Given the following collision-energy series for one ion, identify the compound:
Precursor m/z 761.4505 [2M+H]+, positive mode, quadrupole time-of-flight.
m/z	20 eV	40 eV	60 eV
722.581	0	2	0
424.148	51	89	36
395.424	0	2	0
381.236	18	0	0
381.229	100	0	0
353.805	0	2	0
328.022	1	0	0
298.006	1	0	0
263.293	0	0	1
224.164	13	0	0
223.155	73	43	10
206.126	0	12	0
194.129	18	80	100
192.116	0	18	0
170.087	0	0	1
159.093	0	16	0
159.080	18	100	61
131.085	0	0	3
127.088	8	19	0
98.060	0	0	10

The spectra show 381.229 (C22H29N4O2+) as the strongest signal at low energy, with 194.129 (C10H16N3O+) taking its place at high energy.
Which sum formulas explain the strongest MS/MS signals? 381.229 C22H29N4O2+, 223.155 C11H19N4O+, 194.129 C10H16N3O+, 159.093 C10H11N2+, 159.080 C11H11O+, 127.088 C6H11N2O+, 98.060 C5H8NO+
What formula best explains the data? C22H28N4O2
Give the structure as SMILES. CCc1oc2ccccc2c1CNCC1CC(=O)N(C)C1c1cnn(C)c1C
